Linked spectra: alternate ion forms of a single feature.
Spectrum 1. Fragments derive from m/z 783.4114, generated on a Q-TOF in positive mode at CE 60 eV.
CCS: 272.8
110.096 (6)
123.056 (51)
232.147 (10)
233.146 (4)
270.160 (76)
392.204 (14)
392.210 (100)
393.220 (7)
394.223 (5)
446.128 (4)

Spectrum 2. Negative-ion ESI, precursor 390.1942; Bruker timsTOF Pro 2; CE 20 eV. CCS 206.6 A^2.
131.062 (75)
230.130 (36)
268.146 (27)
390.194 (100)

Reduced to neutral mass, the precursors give 391.2021 from 783.4114 as [2M+H]+, 391.2015 from 390.1942 as [M-H]-.
{"formula": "C22H25N5O2", "fragments": "from the [2M+H]+ precursor, 392.210 C22H26N5O2+, 270.160 C16H20N3O+, 123.056 C6H7N2O+, 110.096 C7H12N+", "smiles": "O=C(c1c[nH]c(CC)n1)N1CC2CCCC2(c2nc(Cc3ccccc3)no2)C1"}
